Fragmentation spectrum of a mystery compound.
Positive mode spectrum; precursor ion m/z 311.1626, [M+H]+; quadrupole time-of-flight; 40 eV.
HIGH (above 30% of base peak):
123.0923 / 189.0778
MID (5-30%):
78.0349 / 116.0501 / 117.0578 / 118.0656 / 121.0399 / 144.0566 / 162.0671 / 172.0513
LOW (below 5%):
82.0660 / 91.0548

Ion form [M+H]+; neutral M computed as 311.1626 - 1.0073 = 310.1553.
31 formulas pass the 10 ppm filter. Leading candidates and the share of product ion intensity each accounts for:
C13H19FN6O2 -0.1 ppm, 95%
C14H23N4O2P -1.7 ppm, 95%
C16H18N6O +3.6 ppm, 98%
C13H22N6OS -7.3 ppm, 93%
Selected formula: C16H18N6O (error +3.6 ppm, RDBE 11).
Fragment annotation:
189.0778 C9H9N4O+, loss of C7H10N2
172.0513 C9H6N3O+, loss of C7H13N3
144.0566 C8H6N3+, loss of C8H13N3O
123.0923 C7H11N2+, loss of C9H8N4O
121.0399 C6H5N2O+, loss of C10H14N4
These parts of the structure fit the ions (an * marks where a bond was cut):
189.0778 *NC(=O)c1ccc(-n2cccn2)nc1
172.0513 *C(=O)c1ccc(-n2cccn2)nc1
144.0566 *c1ccc(-n2cccn2)nc1
123.0923 *C(C)c1c(C)n[nH]c1C
Identified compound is N-[1-(3,5-dimethyl-1H-pyrazol-4-yl)ethyl]-6-(1H-pyrazol-1-yl)pyridine-3-carboxamide; C16H18N6O; Cc1n[nH]c(C)c1C(C)NC(=O)c1ccc(-n2cccn2)nc1
